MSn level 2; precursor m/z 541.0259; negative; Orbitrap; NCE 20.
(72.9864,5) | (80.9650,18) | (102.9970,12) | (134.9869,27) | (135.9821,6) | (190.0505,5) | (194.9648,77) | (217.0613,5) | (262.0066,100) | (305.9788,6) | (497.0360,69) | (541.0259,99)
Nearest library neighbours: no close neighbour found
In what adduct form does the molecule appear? [M-H]-
Anyone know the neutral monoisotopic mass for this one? 542.0348
Elemental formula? C18H18N6O8S3
Fragment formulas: 497.0360 C17H17N6O6S3-, 194.9648 C2H3N4O3S2-, 80.9650 HO3S-
Suggested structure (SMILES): N(C(=O)C(O)c1ccccc1)C1C(=O)N2C(C(=O)O)=C(CSc3nnnn3CS(=O)(=O)O)CSC12
Can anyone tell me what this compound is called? Cefonicid
